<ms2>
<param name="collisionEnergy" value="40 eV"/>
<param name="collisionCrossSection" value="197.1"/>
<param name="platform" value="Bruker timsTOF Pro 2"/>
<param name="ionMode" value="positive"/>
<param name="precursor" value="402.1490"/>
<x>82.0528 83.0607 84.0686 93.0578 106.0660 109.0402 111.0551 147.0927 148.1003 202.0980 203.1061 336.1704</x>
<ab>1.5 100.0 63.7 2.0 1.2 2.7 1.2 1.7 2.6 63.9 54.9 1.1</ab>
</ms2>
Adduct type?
[M+H]+
Calc. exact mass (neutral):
401.1409
What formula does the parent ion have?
C20H24N3O4S+
Fragment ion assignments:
202.0980 C11H12N3O+; 84.0686 C4H8N2+; 83.0607 C4H7N2+
Ion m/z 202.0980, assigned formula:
C11H12N3O+
Precursor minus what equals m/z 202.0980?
C9H12O3S
Formula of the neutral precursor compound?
C20H23N3O4S
What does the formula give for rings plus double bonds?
11
Does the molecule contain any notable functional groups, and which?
aniline nitrogen; sulfonamide; benzene ring; pyrazole
Any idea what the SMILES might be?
CCOc1ccc(S(=O)(=O)Nc2c(C)n(C)n(-c3ccccc3)c2=O)cc1C
